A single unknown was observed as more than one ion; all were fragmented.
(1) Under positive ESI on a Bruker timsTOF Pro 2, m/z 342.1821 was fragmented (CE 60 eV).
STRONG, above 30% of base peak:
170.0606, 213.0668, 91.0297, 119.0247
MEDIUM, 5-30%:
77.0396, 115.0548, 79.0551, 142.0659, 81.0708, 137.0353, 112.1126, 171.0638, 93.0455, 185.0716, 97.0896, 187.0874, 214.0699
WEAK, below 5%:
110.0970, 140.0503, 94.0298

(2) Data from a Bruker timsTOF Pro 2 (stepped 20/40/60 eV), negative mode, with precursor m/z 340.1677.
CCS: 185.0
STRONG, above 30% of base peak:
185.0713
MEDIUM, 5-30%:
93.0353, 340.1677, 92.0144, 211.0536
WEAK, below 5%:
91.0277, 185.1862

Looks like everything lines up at 341.1748 from 342.1821 as [M+H]+; 341.1750 from 340.1677 as [M-H]- neutral.
Q: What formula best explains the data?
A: C19H23N3O3
Q: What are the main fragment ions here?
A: from the [M+H]+ precursor, 213.0668 C12H9N2O2+, 170.0606 C11H8NO+, 119.0247 C6H3N2O+, 91.0297 C5H3N2+, 77.0396 C6H5+
Q: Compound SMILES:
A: CN(CC1(O)CCCC1)C(=O)Nc1cccc(Oc2ccccc2)n1
Q: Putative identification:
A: 3-[(1-hydroxycyclopentyl)methyl]-3-methyl-1-(6-phenoxypyridin-2-yl)urea
